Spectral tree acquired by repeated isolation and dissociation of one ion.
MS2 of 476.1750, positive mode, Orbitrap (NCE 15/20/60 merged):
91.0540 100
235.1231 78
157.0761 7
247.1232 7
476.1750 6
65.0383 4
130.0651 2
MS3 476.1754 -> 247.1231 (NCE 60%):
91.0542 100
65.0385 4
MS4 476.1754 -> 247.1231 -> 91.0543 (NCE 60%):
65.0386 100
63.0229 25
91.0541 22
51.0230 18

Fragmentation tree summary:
C25H26N5O3S+ -(C8H11N3O3S)-> C17H15N2+ -(C10H8N2)-> C7H7+
ADDUCT	[M+H]+
FORMULA	C25H25N5O3S
SMILES	NS(=O)(=O)c1cccc(CNC(=O)NCc2cn(Cc3ccccc3)nc2-c2ccccc2)c1
